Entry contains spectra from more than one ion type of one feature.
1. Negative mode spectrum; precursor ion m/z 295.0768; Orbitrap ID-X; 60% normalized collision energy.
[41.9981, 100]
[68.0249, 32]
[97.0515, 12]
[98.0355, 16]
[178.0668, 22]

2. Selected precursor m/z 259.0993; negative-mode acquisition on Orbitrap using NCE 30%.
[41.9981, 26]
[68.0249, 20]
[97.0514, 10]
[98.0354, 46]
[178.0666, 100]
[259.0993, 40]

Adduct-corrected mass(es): 260.1074 from 295.0768 as [M+Cl]-; 260.1066 from 259.0993 as [M-H]-.
Best-fit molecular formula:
C13H13FN4O
Exercise: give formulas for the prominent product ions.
from the [M-H]- precursor, 97.0514 C3H5N4-; 68.0249 C2H2N3-; 41.9981 CNO-
Translate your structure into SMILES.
O=C(NCc1ncn[nH]1)C1CC1c1ccc(F)cc1
